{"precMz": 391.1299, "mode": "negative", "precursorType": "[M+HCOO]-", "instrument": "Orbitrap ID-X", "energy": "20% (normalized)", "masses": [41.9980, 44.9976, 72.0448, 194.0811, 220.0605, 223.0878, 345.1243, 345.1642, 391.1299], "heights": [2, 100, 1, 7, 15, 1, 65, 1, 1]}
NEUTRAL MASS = 346.1329
CANDIDATE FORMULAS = C8H21Cl2FN10 (+1.5 ppm), C16H21F3N2OS (-2.8 ppm), C18H19FN2O4 (-3.4 ppm), C16H18F4N2O2 (+3.6 ppm), C15H29Cl2FOS (+4.8 ppm); 40 CHNOPSFCl formulas within 5 ppm
FORMULA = C18H19FN2O4
PRECURSOR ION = C19H20FN2O6-
DIAGNOSTIC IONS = 41.9980 = cyanate
SMILES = CC(O)(CNC(=O)NCc1ccc(F)cc1)c1ccc2c(c1)OCO2
